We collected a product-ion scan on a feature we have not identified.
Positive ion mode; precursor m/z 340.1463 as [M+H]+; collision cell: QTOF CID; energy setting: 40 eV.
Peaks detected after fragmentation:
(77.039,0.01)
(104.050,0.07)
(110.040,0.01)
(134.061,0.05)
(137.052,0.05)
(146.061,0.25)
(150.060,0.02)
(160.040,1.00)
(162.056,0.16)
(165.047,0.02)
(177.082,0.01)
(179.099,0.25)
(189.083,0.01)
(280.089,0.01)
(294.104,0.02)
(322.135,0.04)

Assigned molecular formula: C19H18FN3O2
Can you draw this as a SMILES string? Cc1ccc2oc(C(=O)Nc3c(F)cccc3N3CCCC3)cc2n1
